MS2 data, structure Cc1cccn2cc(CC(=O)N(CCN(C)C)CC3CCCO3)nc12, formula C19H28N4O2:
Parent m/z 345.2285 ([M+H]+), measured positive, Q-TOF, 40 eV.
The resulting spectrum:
{"ions": {"72.081": 6, "128.107": 6, "145.077": 18, "173.072": 100, "216.113": 6, "300.170": 9}}
CCS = 179.9
